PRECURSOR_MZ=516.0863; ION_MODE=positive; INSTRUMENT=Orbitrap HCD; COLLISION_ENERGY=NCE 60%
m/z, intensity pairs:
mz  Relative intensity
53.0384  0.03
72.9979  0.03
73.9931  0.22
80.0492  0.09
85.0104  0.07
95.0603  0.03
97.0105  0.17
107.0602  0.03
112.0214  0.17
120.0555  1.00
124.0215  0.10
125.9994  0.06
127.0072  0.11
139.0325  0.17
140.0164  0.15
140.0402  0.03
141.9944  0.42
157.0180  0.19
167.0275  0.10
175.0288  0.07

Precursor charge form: [M]+
What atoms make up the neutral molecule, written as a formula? C19H18N9O5S2+
Molecular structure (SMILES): CON=C(C(=O)NC1C(=O)N2C(C(=O)O)=C(C[n+]3ccn4ncccc43)CSC12)c1nsc(N)n1
Putative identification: Cefozopran
